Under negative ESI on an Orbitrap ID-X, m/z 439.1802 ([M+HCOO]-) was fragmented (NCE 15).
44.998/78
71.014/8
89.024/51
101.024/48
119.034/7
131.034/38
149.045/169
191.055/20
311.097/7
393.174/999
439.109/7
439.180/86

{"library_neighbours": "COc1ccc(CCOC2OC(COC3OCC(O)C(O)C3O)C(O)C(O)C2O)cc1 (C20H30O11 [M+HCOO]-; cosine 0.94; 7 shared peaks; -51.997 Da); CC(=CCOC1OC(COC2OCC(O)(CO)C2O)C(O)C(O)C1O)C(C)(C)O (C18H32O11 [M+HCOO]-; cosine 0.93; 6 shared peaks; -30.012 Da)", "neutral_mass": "394.1839", "formula": "C17H30O10", "rdbe": "3", "class": "Fatty Acyls / Fatty acyl glycosides", "smiles": "CCC=CCCOC1OC(COC2OCC(O)C(O)C2O)C(O)C(O)C1O", "name": "(Z)-3-Hexenylvicianoside"}
